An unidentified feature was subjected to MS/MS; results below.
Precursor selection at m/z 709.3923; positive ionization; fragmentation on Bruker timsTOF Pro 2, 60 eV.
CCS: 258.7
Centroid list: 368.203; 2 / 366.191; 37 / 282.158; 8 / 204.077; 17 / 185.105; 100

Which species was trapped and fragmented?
[2M+Na]+
Q: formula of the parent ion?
C36H50N10NaO4+
Predicted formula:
C18H25N5O2
Enter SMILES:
Cc1noc(C(NC(=O)N2CCN(C)c3ccccc3C2)C(C)C)n1
